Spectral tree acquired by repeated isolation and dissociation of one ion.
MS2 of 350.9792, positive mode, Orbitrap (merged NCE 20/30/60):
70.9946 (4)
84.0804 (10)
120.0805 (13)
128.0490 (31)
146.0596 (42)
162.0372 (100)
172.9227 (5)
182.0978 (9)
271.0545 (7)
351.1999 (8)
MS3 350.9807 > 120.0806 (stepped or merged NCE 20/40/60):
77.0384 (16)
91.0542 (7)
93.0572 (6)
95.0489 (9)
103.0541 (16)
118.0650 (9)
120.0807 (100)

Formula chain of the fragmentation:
C14H12BrN2O2S+ -(C6H2BrNO2S)-> C8H10N+
1. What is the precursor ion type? [M+H]+
2. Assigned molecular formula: C14H11BrN2O2S
3. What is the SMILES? O=C(NC(=S)N1CCc2ccccc21)c1ccc(Br)o1
